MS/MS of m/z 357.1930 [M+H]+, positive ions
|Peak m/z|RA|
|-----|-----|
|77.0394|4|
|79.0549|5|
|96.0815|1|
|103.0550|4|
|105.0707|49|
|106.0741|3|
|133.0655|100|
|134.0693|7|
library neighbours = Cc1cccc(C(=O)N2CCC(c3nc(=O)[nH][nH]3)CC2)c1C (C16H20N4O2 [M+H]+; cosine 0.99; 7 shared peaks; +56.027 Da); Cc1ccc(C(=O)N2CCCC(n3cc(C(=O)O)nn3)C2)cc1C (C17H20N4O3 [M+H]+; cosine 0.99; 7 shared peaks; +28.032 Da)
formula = C19H24N4O3
precursor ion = C19H25N4O3+
fragments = 133.0655 C9H9O+, 105.0707 C8H9+, 79.0549 C6H7+
diagnostic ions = 77.0394 = phenyl
rdbe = 10
groups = amide; lactam; benzene ring
smiles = Cc1ccc(C)c(C(=O)NC2CCCCN(Cc3nc(C)no3)C2=O)c1
instrument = Bruker timsTOF Pro 2
collision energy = 40 eV
ccs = 184.4
